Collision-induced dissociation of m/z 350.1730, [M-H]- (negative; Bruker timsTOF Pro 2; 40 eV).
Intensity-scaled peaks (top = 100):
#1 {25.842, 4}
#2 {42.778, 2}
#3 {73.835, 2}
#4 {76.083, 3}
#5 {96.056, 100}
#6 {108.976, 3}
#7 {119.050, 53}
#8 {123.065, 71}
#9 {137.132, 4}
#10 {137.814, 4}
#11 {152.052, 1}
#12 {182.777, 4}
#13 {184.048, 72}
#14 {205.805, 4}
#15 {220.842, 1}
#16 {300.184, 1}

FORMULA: C18H21N7O
SMILES: C1c2nnc(C)n2CC(C(=O)Nc2cnn(C)c2-c2ccccc2)N1C
NAME: 3,7-dimethyl-N-(1-methyl-5-phenyl-1H-pyrazol-4-yl)-5H,6H,7H,8H-[1,2,4]triazolo[4,3-a]pyrazine-6-carboxamide
